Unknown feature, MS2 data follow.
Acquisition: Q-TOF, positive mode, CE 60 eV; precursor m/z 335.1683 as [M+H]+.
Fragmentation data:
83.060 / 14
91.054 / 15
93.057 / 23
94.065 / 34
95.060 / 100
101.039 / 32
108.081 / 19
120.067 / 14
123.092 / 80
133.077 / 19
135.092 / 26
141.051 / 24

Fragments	135.092 C8H11N2+, 123.092 C7H11N2+, 101.039 C8H5+, 95.060 C5H7N2+, 94.065 C6H8N+
Formula	C17H20F2N4O
Rdbe	9
Smiles	Cn1cc(C2CCN(C(=O)NCCc3ccc(F)c(F)c3)C2)cn1
Name	N-[2-(3,4-difluorophenyl)ethyl]-3-(1-methyl-1H-pyrazol-4-yl)pyrrolidine-1-carboxamide
